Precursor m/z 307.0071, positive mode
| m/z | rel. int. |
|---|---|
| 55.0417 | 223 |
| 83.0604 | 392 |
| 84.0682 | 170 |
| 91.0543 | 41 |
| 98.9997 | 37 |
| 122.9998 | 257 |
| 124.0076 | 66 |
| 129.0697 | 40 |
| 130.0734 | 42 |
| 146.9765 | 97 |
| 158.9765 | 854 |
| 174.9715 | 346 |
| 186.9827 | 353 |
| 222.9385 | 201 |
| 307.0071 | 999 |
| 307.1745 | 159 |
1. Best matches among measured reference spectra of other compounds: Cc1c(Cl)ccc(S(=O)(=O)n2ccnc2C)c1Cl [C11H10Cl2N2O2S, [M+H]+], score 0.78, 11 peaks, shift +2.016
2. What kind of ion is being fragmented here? [M+H]+
3. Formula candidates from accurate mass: C11H12Cl2N2O2S (+0.6 ppm), C16H4FN2O2P (+1.2 ppm), C11H5F3O7 (+3.6 ppm), C9H7F5O4S (+4.3 ppm); 41 CHNOPSFCl formulas within 5 ppm
4. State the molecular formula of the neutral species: C11H12Cl2N2O2S
5. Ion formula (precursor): C11H13Cl2N2O2S+
6. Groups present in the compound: sulfonamide; benzene ring; aryl chloride
7. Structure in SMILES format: CC1=NCCN1S(=O)(=O)c1cc(C)c(Cl)cc1Cl
8. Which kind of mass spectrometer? Orbitrap ID-X
9. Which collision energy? merged NCE 20/45/60
